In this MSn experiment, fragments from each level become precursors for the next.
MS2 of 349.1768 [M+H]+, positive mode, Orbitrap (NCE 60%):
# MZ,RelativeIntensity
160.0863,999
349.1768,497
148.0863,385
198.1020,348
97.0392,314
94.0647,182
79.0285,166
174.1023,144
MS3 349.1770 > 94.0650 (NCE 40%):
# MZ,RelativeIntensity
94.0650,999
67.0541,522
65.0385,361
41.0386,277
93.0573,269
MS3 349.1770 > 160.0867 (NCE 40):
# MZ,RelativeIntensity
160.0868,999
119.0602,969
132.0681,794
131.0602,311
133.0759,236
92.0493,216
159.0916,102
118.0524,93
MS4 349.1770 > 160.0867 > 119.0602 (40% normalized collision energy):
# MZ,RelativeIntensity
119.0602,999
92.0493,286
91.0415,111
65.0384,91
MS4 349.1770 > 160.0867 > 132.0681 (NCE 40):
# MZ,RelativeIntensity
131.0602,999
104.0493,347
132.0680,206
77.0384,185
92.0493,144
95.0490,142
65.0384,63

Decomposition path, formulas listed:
C19H21N6O+ -(C13H13N5O)-> C6H8N+
C19H21N6O+ -(C10H11N3O)-> C9H10N3+ -(C2H3N)-> C7H7N2+
C19H21N6O+ -(C10H11N3O)-> C9H10N3+ -(CH2N)-> C8H8N2+
FORMULA: C19H20N6O
SMILES: Cn1c(N2CC3CN(C(=O)c4cnccn4)CC3C2)nc2ccccc21
